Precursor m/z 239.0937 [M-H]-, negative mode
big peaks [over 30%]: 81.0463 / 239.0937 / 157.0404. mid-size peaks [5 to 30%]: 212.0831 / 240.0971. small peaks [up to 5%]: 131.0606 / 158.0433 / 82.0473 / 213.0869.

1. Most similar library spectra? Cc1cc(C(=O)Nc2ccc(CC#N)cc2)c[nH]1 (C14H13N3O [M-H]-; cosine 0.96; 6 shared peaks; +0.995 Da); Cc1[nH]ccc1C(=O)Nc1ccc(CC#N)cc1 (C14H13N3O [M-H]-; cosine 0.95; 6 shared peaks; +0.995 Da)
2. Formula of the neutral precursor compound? C13H12N4O
3. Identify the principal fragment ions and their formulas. 212.0831 C12H10N3O-; 157.0404 C9H5N2O-; 81.0463 C4H5N2-
4. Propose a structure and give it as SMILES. Cc1[nH]ncc1C(=O)Nc1ccc(CC#N)cc1
5. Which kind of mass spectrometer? Bruker timsTOF Pro 2
6. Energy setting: stepped 20/40/60 eV
7. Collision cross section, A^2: 161.2
